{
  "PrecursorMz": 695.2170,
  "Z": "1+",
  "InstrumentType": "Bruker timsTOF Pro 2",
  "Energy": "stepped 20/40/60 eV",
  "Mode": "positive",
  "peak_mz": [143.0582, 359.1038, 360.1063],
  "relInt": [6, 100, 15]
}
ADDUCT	[2M+Na]+
FORMULA	C16H20N2O4S
FRAGMENTS	359.1038 C16H20N2NaO4S+; 143.0582 C7H8N2Na+
SMILES	COc1cccc(OC)c1S(=O)(=O)N(C)C(C)c1ccccn1
